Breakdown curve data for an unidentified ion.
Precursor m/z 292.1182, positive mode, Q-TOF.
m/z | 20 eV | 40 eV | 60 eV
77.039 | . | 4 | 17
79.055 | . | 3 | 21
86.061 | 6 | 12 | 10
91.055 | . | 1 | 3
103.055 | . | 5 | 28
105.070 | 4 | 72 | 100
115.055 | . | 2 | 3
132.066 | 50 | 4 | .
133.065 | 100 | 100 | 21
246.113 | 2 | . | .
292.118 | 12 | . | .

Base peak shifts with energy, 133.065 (C9H9O+) first, then 105.070 (C8H9+) at the top of the ramp.
Adduct	[M+H]+
Formula	C15H17NO5
Name	4-(3,4-dihydro-2H-1-benzopyran-4-carbonyl)morpholine-3-carboxylic acid
Smiles	O=C(O)C1COCCN1C(=O)C1CCOc2ccccc21
